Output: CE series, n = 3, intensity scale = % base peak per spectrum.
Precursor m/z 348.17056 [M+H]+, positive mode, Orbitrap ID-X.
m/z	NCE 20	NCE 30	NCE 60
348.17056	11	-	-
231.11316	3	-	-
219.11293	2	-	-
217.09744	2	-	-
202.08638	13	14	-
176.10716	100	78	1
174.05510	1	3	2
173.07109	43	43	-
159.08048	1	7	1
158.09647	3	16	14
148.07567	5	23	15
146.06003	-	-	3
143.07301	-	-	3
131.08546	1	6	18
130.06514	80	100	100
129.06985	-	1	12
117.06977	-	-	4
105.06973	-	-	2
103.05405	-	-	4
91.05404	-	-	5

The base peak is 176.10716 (C11H14NO+) when the collision energy is low and 130.06514 (C9H8N+) when it is high.
1. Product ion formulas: 202.08638 C12H12NO2+; 176.10716 C11H14NO+; 173.07109 C10H9N2O+; 158.09647 C11H12N+; 148.07567 C9H10NO+; 131.08546 C10H11+; 130.06514 C9H8N+; 129.06985 C10H9+
2. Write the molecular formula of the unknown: C21H21N3O2
3. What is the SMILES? O=C(NCc1cccc2cc[nH]c12)N1CCC2(C1)OCc1ccccc12
